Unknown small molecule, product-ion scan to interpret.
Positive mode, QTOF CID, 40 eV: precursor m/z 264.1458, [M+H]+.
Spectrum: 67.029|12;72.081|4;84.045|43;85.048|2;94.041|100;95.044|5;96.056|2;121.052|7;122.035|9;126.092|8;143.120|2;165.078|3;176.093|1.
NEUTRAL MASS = 263.1382
PRECURSOR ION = C12H18N5O2+
FORMULA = C12H17N5O2
GROUPS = amide; lactam; aniline nitrogen
SMILES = n1ccnc(N)c1C(=O)NC1CCN(C(C)C)C1=O
NAME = 3-amino-N-[2-oxo-1-(propan-2-yl)pyrrolidin-3-yl]pyrazine-2-carboxamide
